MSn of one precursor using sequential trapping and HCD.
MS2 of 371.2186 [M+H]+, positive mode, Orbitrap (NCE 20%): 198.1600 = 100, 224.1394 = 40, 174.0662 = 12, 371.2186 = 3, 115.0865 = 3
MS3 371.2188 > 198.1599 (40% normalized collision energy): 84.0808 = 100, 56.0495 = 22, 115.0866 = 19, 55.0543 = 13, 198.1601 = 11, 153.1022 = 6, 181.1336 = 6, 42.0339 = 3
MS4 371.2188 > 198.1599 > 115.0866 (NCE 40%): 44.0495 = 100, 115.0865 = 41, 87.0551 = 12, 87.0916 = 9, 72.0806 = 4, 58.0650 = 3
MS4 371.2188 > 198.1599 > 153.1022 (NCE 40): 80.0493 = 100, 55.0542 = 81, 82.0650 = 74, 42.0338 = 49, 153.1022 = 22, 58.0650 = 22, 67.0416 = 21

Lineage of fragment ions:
C19H27N6O2+ -(C9H7N3O)-> C10H20N3O+ -(C5H9N)-> C5H11N2O+
C19H27N6O2+ -(C9H7N3O)-> C10H20N3O+ -(C2H7N)-> C8H13N2O+
formula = C19H26N6O2
smiles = CCN1CCN(C2CCN(C(=O)Nc3ccc(C)c4cn[nH]c34)CC2)C1=O
